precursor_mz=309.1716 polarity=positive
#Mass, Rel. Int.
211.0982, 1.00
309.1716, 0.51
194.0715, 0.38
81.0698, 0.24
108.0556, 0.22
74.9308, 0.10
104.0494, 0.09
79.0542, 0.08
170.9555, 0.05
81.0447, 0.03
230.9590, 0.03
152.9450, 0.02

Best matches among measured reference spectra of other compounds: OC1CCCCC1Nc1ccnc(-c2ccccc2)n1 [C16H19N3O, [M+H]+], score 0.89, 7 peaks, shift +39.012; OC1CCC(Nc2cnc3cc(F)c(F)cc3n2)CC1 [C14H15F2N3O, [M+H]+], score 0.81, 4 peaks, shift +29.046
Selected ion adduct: [M+H]+
Monoisotopic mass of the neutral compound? 308.1637
Write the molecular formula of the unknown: C18H20N4O
What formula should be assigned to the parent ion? C18H21N4O+
Predicted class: Pyrrolopyrimidines / Pyrrolo2,3-dpyrimidines
Deduced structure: OC1CCC(Nc2nc(-c3ccccc3)nc3[nH]ccc23)CC1
Compound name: Derenofylline
Instrument: Orbitrap ID-X
Energy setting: NCE 20/45/60 merged
